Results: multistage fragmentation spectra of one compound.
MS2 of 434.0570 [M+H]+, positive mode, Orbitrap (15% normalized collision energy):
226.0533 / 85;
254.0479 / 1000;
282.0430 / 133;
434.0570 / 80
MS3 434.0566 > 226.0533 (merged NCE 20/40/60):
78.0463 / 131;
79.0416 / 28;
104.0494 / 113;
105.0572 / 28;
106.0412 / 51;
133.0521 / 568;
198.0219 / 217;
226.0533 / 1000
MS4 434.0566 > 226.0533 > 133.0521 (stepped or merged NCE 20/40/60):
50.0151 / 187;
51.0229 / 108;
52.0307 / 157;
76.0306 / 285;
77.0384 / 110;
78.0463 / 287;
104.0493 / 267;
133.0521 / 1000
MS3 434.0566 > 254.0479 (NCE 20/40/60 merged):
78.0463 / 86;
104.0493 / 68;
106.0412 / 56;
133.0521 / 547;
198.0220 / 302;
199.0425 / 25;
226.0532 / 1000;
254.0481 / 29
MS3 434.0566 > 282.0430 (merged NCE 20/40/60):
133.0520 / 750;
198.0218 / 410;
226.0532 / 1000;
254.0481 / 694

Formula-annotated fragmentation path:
C19H17ClN3O5S+ -(C9H5ClN2O2)-> C10H12NO3S+ -(C2H5O2S)-> C8H7NO+
C19H17ClN3O5S+ -(C5H8O5S)-> C14H9ClN3+
Question: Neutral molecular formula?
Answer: C19H16ClN3O5S
Question: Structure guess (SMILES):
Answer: c1c(S(=O)(=O)CC)ccc2c1N(Cc1nc(-c3ccccc3Cl)no1)C(=O)CO2
Question: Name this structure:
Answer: 4-{[3-(2-CHLOROPHENYL)-1,2,4-OXADIAZOL-5-YL]METHYL}-6-(ETHANESULFONYL)-3,4-DIHYDRO-2H-1,4-BENZOXAZIN-3-ONE
